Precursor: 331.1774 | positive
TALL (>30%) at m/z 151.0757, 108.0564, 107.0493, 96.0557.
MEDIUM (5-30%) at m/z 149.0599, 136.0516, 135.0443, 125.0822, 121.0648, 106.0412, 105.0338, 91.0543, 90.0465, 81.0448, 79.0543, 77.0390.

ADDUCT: [M+H]+
CANDIDATE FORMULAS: C14H29ClF2N2S (-2.1 ppm), C17H22N4O3 (+2.8 ppm), C12H20F2N8O (-8.1 ppm), C22H22N2O (-9.4 ppm); 37 CHNOPSFCl formulas within 10 ppm
FORMULA: C17H22N4O3
FRAGMENTS: 151.0757 C9H11O2+, 107.0493 C7H7O+, 96.0557 C4H6N3+
GROUPS: amide, methoxy, benzene ring, pyrimidine
SMILES: COc1ccc(CC(C)C(=O)NCc2nccc(N)n2)cc1OC
INSTRUMENT: Bruker timsTOF Pro 2
COLLISION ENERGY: 60 eV
CCS: 171.8
